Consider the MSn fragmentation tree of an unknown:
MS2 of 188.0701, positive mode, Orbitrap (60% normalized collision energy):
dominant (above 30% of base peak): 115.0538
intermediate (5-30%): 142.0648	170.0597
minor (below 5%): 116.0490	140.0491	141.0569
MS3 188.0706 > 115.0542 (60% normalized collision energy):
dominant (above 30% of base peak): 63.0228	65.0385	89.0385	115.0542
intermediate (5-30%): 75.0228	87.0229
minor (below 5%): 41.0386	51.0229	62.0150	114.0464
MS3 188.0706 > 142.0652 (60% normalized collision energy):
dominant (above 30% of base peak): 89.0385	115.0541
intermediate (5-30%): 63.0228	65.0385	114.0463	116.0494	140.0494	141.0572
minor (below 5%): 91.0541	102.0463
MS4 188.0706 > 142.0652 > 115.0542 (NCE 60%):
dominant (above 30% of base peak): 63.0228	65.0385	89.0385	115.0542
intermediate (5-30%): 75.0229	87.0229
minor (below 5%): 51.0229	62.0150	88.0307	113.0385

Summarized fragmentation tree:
C11H10NO2+ -(CH2O2)-> C10H8N+ -(CHN)-> C9H7+
Adduct: [M+H]+
Formula: C11H9NO2
Smiles: Cc1ccc2cccc(C(=O)O)c2n1
